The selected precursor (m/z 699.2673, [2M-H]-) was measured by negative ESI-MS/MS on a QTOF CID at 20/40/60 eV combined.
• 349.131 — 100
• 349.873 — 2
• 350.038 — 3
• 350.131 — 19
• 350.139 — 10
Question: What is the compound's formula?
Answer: C19H18N4O3
